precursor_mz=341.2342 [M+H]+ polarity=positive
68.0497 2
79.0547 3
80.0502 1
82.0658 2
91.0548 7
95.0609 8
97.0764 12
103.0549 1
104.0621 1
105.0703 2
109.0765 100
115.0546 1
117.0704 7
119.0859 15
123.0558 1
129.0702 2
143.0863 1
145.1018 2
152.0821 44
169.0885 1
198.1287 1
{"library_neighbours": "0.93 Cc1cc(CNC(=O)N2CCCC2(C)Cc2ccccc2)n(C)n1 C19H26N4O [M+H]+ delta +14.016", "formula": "C20H28N4O", "precursor_ion": "C20H29N4O+", "groups": "urea, benzene ring, piperidine, pyrazole", "smiles": "CCc1ccc(C2CCCN(C(=O)NCc3cc(C)nn3C)C2)cc1", "instrument": "Bruker timsTOF Pro 2", "collision_energy": "60 eV", "ccs": "191.6"}
